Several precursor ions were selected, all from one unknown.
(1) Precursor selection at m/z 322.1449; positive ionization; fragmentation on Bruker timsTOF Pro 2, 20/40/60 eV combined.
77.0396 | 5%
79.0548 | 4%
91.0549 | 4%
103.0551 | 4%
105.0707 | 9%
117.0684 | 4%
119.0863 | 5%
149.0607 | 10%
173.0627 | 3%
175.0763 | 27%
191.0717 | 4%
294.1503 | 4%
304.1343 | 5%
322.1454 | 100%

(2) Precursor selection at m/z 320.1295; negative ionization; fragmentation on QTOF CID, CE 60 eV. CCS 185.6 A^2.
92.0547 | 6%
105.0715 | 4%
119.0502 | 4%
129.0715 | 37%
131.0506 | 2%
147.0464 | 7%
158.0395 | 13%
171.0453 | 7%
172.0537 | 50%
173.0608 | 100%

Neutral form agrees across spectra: 321.1376 from 322.1449 as [M+H]+, 321.1368 from 320.1295 as [M-H]-.
FORMULA	C20H19NO3
FRAGMENTS	from the [M+H]+ precursor, 304.1343 C20H18NO2+, 175.0763 C11H11O2+, 105.0707 C8H9+, 103.0551 C8H7+, 77.0396 C6H5+
SMILES	Cc1ccc(C)c(NC(=O)c2cc(=O)c3c(C)cc(C)cc3o2)c1
NAME	N-(2,5-dimethylphenyl)-5,7-dimethyl-4-oxo-4H-chromene-2-carboxamide
